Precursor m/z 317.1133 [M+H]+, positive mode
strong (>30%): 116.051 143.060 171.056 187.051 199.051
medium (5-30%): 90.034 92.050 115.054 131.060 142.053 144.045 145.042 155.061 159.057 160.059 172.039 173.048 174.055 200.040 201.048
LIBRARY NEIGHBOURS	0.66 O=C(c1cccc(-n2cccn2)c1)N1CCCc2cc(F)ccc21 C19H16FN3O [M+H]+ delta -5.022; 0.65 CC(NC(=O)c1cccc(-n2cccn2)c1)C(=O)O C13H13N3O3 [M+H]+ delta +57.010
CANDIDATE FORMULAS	C16H16N2O5 (+0.3 ppm), C17H12N6O (-3.9 ppm), C14H13FN6O2 (-7.5 ppm), C9H21N2O8P (+7.8 ppm), C12H17F5N2S (+8.7 ppm); 60 CHNOPSFCl formulas within 10 ppm
FORMULA	C16H16N2O5
FRAGMENTS	199.051 C11H7N2O2+, 171.056 C10H7N2O+, 143.060 C9H7N2+
SMILES	COC(=O)Cn1nc(-c2ccc3c(c2)OCCCO3)ccc1=O
INSTRUMENT	Bruker timsTOF Pro 2
COLLISION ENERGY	60 eV
CCS	172.2
